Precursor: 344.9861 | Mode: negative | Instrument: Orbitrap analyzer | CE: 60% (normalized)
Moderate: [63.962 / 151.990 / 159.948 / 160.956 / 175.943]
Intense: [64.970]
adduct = [M-H]-
formula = C13H12Cl2N2O3S
fragments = 160.956 C6H3Cl2O-; 159.948 C6H2Cl2O-; 64.970 HO2S-; 63.962 O2S-
groups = methoxy; sulfonamide; benzene ring; pyridine; aryl chloride
name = 3,4-dichloro-2-methoxy-N-(pyridin-3-ylmethyl)benzenesulfonamide
smiles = O=S(=O)(NCc1cccnc1)c1ccc(Cl)c(Cl)c1OC
